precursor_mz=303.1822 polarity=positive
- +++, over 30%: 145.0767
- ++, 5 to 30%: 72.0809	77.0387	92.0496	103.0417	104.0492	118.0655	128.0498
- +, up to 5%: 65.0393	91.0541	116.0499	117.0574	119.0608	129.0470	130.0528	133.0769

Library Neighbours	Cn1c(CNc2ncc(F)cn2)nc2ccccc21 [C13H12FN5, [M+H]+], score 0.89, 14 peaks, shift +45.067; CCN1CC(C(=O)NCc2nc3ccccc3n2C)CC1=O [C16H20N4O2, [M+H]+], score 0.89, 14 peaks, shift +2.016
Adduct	[M+H]+
Neutral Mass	302.1743
Candidate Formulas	C16H22N4O2 (+2.1 ppm), C14H27N2O3P (-3.3 ppm), C11H23ClN8 (+5.0 ppm), C11H22F4N4O (+6.5 ppm), C9H19FN10O (+7.2 ppm); 16 CHNOPSFCl formulas within 10 ppm
Formula	C16H22N4O2
Precursor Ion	C16H23N4O2+
Fragments	145.0767 C9H9N2+, 128.0498 C9H6N+, 72.0809 C4H10N+
Smiles	c1cccc2nc(CNC(=O)C(NC(C)=O)C(C)C)n(C)c12
Instrument	Bruker timsTOF Pro 2
Collision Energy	60 eV
Ccs	170.4
